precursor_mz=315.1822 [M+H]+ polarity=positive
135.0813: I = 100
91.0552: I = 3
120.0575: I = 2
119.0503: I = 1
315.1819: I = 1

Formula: C17H22N4O2
Diagnostic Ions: 91.0552 = benzyl/tropylium
Smiles: COc1ccc(CN(C)C(=O)C2CCc3nncn3C2)cc1C
Instrument: Bruker timsTOF Pro 2
Collision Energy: 40 eV
Ccs: 178.3
